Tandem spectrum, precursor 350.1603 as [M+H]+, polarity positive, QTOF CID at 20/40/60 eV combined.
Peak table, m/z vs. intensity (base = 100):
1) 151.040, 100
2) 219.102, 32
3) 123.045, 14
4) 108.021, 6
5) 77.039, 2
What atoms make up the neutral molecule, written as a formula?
C18H23NO6
Structure, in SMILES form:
COc1cc(C(=O)N2CCOCC2C(=O)O)ccc1OC1CCCC1
